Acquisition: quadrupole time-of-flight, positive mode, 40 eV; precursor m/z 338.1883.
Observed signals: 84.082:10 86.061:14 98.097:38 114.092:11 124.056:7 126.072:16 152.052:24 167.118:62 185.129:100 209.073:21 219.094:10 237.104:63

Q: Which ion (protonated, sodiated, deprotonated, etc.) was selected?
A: [M+H]+
Q: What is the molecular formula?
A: C17H24FN3O3
Q: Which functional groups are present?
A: amide, alcohol, tertiary amine, benzene ring, piperidine, aryl fluoride
Q: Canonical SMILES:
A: c1cc(F)c(NC(=O)C(=O)NCCCN2CCC(O)CC2)cc1C
